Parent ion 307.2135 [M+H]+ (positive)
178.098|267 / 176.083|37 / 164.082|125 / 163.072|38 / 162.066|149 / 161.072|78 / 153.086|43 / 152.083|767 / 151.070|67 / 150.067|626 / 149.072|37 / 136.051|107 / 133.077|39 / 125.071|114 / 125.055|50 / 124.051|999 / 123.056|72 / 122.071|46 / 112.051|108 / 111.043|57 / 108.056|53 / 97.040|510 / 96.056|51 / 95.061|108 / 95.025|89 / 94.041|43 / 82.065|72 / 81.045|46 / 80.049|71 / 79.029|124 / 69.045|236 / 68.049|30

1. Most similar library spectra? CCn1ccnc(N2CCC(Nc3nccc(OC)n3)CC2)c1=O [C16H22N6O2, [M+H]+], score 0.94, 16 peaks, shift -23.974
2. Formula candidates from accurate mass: C16H26N4O2 (+2.1 ppm), C11H27ClN8 (+4.9 ppm), C9H23FN10O (+7.2 ppm), C13H30N4O2S (-8.9 ppm), C11H24F2N8 (-9.7 ppm); 11 CHNOPSFCl formulas within 10 ppm
3. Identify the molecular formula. C16H26N4O2
4. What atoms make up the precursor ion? C16H27N4O2+
5. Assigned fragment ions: 178.098 C9H12N3O+; 164.082 C8H10N3O+; 162.066 C8H8N3O+; 152.083 C7H10N3O+; 150.067 C7H8N3O+; 124.051 C5H6N3O+; 97.040 C4H5N2O+; 69.045 C3H5N2+
6. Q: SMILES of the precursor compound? CCn1ccnc(N2CCC(NC3CCCOC3)CC2)c1=O
7. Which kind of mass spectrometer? Bruker timsTOF Pro 2
8. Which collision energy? 60 eV
9. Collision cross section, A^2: 171.1
